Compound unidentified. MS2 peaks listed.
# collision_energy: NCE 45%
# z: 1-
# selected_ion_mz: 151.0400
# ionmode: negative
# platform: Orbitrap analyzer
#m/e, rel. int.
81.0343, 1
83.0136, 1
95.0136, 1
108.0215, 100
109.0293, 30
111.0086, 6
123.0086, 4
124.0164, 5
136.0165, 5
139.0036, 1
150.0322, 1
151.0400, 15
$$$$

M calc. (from [M-H]-): 151.0400 + 1.0073 = 152.0473 Da
2 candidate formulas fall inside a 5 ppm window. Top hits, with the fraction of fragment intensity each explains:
C8H8O3 -0.4 ppm, 99%
C6H10F2S +1.0 ppm, 12%
Peak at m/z 108.0215: consistent with C6H4O2- from C8H8O3, impossible for C6H10F2S.
best_formula=C8H8O3 ppm_error=-0.4 rdbe=5
Here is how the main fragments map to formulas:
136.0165 C7H4O3-, loss of a methyl radical (CH3)
109.0293 C6H5O2-, loss of C2H2O
108.0215 C6H4O2-, loss of C2H3O
Substructures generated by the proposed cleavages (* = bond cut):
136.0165 *C(=O)c1ccc(O)c(O)c1
109.0293 *c1ccc(O)c(O)c1
108.0215 *c1ccc(O)c(O)c1
Classification: Organic oxygen compounds > Organooxygen compounds > Carbonyl compounds
Annotated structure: 3',4'-Dihydroxyacetophenone (C8H8O3), CC(=O)c1ccc(O)c(O)c1
